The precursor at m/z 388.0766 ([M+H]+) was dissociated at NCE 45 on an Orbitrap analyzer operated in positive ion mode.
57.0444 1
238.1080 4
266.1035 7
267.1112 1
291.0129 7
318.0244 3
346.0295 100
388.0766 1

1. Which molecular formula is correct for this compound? C17H18BrN5O
2. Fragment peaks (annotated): 346.0295 C14H13BrN5O+, 266.1035 C14H12N5O+, 238.1080 C13H12N5+
3. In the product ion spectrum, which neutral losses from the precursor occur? C3H6 (propene) to 346.0295
4. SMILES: Brc1ccc2c(c1)OCCn1cc(-c3nc(C)nn3C(C)C)nc1-2
